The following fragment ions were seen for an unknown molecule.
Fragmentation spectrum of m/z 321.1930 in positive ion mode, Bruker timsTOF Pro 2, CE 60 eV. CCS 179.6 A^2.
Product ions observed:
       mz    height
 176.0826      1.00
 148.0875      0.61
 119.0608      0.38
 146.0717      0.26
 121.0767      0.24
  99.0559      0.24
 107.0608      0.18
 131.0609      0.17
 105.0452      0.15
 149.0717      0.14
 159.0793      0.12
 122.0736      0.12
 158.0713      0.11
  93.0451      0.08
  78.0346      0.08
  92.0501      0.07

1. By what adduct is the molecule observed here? [M+H]+
2. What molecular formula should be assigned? C16H24N4O3
3. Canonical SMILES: CCN(CC(C)OC)C(=O)c1cc(N2CCNC(=O)C2)ccn1
4. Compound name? N-ethyl-N-(2-methoxypropyl)-4-(3-oxopiperazin-1-yl)pyridine-2-carboxamide
